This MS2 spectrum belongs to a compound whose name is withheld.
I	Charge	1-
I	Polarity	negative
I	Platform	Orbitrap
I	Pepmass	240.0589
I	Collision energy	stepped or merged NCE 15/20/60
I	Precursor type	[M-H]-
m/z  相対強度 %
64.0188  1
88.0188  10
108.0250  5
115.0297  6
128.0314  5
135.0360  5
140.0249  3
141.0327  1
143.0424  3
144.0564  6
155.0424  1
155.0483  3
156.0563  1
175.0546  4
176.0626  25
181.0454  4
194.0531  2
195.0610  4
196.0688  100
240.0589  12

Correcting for [M-H]-, the parent compound comes out at 240.0589 + 1.0073 = 241.0662 Da.
Even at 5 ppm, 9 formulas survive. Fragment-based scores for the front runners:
C10H9F2N3O2 -0.4 ppm, 99%
C11H13FNO2P -2.6 ppm, 84%
C13H8FN3O +4.3 ppm, 40%
Annotation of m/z 115.0297 as C7H3N2- requires C10H9F2N3O2; C11H13FNO2P cannot supply it.
Formula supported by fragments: C10H9F2N3O2, -0.4 ppm, RDBE 7.
Main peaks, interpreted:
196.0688 C9H8F2N3-, loss of carbon dioxide (CO2)
176.0626 C9H7FN3-, loss of CHFO2
175.0546 C9H6FN3-, loss of CH2FO2
144.0564 C8H6N3-, loss of C2H2F2O2
115.0297 C7H3N2-, loss of C3H5F2NO2
Formula C10H9F2N3O2 - structure c12ccc(C(F)F)nc1n(CC(=O)O)nc2C.
Heads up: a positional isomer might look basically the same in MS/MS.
